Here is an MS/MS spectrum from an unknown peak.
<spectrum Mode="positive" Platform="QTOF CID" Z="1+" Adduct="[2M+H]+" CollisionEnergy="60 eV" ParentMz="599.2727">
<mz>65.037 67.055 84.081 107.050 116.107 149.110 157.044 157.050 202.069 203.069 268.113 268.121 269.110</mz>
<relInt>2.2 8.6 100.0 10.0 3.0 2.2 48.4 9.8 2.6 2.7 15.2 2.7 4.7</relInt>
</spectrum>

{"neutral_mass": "299.1333", "precursor_ion": "C30H39F4N2O6+", "fragments": "116.107 C6H14NO+, 84.081 C5H10N+, 67.055 C5H7+", "formula": "C15H19F2NO3", "rdbe": "6", "groups": "amide; methoxy; benzene ring", "smiles": "COCC1CCC1NC(=O)Cc1ccc(OC(F)F)cc1"}
